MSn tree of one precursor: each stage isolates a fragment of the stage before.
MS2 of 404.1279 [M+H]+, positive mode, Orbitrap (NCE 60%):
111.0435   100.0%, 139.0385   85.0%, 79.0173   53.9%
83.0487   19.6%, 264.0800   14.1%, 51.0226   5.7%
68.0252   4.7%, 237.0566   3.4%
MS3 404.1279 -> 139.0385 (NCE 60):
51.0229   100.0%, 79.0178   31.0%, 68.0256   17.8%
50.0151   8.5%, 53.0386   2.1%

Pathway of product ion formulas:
C19H22N3O5S+ -(C12H15N3O2S)-> C7H7O3+
- Based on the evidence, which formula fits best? C19H21N3O5S
- Any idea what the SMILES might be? c1cc(CSc2c(CCC)cnc3c2c(=O)n(C)c(=O)n3C)oc1C(=O)OC
